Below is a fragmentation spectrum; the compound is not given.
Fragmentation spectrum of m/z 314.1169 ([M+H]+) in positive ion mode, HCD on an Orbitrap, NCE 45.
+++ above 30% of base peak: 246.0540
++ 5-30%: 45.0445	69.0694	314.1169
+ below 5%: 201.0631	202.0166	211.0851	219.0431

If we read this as [M+H]+, the neutral should be 314.1169 - 1.0073 = 313.1096 Da.
Even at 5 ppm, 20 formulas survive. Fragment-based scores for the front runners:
C13H19N3O4S 0.0 ppm, 88%
C16H16ClN5 +0.6 ppm, 89%
C11H13F2N7O2 -0.8 ppm, 88%
Coverage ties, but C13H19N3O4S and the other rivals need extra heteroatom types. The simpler C16H16ClN5 is right (+0.6 ppm; RDBE 11).
With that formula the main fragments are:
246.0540 C11H9ClN5+, loss of C5H8
69.0694 C5H9+, loss of C11H8ClN5
Fragment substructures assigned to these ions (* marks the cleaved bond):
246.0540 *Nc1ncnc2c1cnn2-c1ccccc1Cl
69.0694 *C1CCCC1
The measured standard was 1-(2-chlorophenyl)-N-cyclopentyl-1H-pyrazolo[3,4-d]pyrimidin-4-amine (C16H16ClN5), SMILES Clc1ccccc1-n1ncc2c(NC3CCCC3)ncnc21.
